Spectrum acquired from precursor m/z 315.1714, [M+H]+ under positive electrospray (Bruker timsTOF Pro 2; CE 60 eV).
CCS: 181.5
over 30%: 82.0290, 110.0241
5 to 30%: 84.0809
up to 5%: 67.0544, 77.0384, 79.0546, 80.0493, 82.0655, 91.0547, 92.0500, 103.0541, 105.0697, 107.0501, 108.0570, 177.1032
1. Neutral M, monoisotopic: 314.1630
2. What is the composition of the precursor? C18H23N2O3+
3. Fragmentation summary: 110.0241 C5H4NO2+; 108.0570 C7H8O+; 105.0697 C8H9+; 84.0809 C5H10N+; 82.0290 C4H4NO+; 77.0384 C6H5+
4. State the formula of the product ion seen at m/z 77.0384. C6H5+
5. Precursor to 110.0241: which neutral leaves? C13H19NO
6. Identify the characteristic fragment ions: 84.0809 = tetrahydropyridinium (piperidine type); 77.0384 = phenyl
7. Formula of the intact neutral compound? C18H22N2O3
8. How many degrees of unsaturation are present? 9
9. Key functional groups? amide; benzene ring; piperidine
10. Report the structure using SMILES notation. C1(Oc2cc(C)ccc2C)CCN(C(=O)c2cc(C)no2)CC1
